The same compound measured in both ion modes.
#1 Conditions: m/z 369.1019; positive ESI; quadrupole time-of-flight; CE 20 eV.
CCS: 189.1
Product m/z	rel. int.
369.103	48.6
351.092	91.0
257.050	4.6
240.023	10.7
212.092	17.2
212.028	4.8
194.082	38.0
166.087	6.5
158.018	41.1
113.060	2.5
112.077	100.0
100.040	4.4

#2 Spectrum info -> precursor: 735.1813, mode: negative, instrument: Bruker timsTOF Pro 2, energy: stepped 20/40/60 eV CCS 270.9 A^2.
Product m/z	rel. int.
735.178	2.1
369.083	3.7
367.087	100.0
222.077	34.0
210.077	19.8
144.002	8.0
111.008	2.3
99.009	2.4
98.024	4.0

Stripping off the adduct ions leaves 368.0946 from 369.1019 as [M+H]+, 368.0943 from 735.1813 as [2M-H]-.
Formula	C17H18ClFN2O4
Fragments	from the [M+H]+ precursor, 351.092 C17H17ClFN2O3+; 240.023 C11H8ClFNO2+; 212.092 C10H14NO4+; 158.018 C7H6ClFN+; 112.077 C6H10NO+
Smiles	O=C(O)CC1CC(NC(=O)C2CC(=O)N(c3ccc(Cl)c(F)c3)C2)C1
